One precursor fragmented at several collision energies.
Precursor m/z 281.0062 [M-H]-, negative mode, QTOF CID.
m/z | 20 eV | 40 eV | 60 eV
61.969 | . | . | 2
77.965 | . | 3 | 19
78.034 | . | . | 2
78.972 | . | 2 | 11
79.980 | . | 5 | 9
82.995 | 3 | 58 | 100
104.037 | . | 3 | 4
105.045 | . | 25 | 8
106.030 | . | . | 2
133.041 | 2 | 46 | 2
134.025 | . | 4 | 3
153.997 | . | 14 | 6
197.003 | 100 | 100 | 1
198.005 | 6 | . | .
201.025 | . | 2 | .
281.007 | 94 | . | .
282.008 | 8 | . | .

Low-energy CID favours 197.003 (C7H5N2O3S-), whereas high-energy CID favours 82.995 (C4H3S-).
formula: C11H10N2O3S2
name: N-(4-sulfamoylphenyl)thiophene-2-carboxamide
smiles: NS(=O)(=O)c1ccc(NC(=O)c2cccs2)cc1
